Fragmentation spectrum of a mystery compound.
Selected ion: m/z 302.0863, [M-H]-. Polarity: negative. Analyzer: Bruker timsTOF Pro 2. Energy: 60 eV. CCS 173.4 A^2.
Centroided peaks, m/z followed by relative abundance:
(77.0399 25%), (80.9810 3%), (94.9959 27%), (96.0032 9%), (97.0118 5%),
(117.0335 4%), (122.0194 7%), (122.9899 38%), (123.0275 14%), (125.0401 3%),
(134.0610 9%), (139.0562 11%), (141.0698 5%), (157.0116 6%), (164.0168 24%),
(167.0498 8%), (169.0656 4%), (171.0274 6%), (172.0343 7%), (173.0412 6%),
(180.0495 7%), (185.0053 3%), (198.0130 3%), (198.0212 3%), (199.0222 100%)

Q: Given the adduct [M-H]-, what is the neutral mass? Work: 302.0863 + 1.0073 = 303.0936 Da.
Elemental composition C16H17NO3S (+2.2 ppm, RDBE 9), picked from 44 formulas within 10 ppm.
My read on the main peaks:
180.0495 C9H10NOS-, loss of C7H6O2
164.0168 C8H6NOS-, loss of C8H10O2
134.0610 C8H8NO-, loss of C8H8O2S
123.0275 C7H7S-, loss of C9H9NO3
96.0032 C5H4S-, loss of C11H12NO3
94.9959 C5H3S-, loss of C11H13NO3
77.0399 C6H5-, loss of C10H11NO3S
Q: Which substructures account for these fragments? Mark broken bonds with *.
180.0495 *C(=O)N(C)C(C)Cc1ccsc1
134.0610 *c1cccc(C(=O)N(*)C)c1
123.0275 *C(C)Cc1ccsc1
96.0032 *Cc1ccsc1
All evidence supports C16H17NO3S with the connectivity CC(Cc1ccsc1)N(C)C(=O)c1cccc(C(=O)O)c1.
